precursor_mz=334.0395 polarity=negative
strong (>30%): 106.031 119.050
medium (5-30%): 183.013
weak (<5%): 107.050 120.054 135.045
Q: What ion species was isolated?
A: [M-H]-
Q: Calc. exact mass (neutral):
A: 335.0464
Q: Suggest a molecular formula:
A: C15H13NO6S
Q: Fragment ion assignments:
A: 183.013 C8H7O3S-; 119.050 C8H7O-; 106.031 C6H4NO-
Q: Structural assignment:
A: O=C(O)c1ccc(NS(=O)(=O)c2ccc3c(c2)COC3)c(O)c1
Q: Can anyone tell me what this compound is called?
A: 4-(1,3-dihydro-2-benzofuran-5-sulfonamido)-3-hydroxybenzoic acid
Q: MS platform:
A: Bruker timsTOF Pro 2
Q: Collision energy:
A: 60 eV
Q: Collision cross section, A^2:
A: 174.7
